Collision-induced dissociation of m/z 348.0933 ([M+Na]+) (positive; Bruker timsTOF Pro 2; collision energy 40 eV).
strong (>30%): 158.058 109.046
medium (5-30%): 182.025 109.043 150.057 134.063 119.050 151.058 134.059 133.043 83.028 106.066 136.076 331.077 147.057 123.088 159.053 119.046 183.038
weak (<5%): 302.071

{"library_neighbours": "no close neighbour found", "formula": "C15H14F3N3O2", "fragments": "159.053 C7H8N2NaO+; 158.058 C8H9NNaO+; 150.057 C8H8NO2+; 136.076 C8H10NO+; 106.066 C7H8N+", "rdbe": "9", "smiles": "Cc1cc(C)c(CNC(=O)c2ccc(C(F)(F)F)cn2)c(=O)[nH]1"}
